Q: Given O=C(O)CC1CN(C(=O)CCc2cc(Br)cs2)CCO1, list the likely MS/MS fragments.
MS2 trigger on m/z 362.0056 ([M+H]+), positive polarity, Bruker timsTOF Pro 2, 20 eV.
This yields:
128.0706   100 = C6H10NO2+ / 146.0812   40 = C6H12NO3+ / 362.0086   12 = C13H17BrNO4S+ / 174.9224   9 = C5H4BrS+ / 301.9864   3 = C11H13BrNO2S+
